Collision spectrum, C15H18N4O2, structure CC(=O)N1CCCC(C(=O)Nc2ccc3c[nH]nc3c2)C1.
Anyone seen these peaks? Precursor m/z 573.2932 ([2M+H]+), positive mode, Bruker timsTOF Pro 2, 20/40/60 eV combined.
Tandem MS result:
- big peaks, over 30%: 154.0866 [C8H12NO2+] / 287.1507 [C15H19N4O2+]
- mid-size peaks, 5 to 30%: 84.0815 [C5H10N+] / 112.0762 [C6H10NO+] / 126.0913 [C7H12NO+] / 134.0702 [C7H8N3+]
- small peaks, up to 5%: 201.1399
